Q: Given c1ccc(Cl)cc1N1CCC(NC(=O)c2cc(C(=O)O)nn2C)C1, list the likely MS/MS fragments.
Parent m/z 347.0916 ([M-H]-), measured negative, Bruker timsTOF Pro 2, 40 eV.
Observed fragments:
65.014 29 C3HN2-, 81.046 421 C4H5N2-, 97.041 418 C4H5N2O-, 110.012 349, 124.050 137 C5H6N3O-, 125.035 999 C5H5N2O2-
126.012 103 C6H5ClN-, 164.084 21 C8H10N3O-, 276.088 42
Ion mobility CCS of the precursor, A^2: 186.6
